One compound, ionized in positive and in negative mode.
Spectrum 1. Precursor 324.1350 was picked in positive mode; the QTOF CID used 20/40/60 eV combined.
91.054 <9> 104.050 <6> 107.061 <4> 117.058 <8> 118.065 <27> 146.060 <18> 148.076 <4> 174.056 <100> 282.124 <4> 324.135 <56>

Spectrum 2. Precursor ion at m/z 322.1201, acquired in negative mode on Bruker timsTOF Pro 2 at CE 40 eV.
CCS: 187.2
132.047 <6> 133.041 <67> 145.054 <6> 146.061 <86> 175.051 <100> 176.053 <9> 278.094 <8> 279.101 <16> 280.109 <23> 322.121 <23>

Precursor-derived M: 323.1277 from 324.1350 as [M+H]+, 323.1274 from 322.1201 as [M-H]-.
Q: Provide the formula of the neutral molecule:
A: C18H17N3O3
Q: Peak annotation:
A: from the [M-H]- precursor, 280.109 C16H14N3O2-, 278.094 C16H12N3O2-, 175.051 C9H7N2O2-, 146.061 C9H8NO-, 133.041 C7H5N2O-
Q: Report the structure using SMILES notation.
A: CC(=O)Nc1ccc(NC(=O)c2ccc3c(c2)CCC(=O)N3)cc1
